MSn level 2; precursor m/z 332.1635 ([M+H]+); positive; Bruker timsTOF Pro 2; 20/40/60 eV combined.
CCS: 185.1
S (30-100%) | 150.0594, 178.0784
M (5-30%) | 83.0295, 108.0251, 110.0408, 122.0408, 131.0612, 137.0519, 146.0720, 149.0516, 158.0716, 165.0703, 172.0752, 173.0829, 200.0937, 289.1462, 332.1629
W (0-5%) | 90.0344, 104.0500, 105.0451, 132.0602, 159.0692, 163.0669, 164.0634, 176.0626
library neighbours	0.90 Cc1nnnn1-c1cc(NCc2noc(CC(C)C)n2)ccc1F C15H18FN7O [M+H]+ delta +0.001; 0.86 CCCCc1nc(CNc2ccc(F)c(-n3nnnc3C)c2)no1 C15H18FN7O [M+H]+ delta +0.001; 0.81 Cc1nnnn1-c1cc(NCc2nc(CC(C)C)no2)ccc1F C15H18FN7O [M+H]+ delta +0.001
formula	C15H18FN7O
fragments	176.0626 C9H7FN3+; 164.0634 C8H7FN3+; 122.0408 C7H5FN+; 110.0408 C6H5FN+; 108.0251 C6H3FN+; 105.0451 C6H5N2+
smiles	Cc1nnnn1-c1cc(NCc2noc(C(C)(C)C)n2)ccc1F
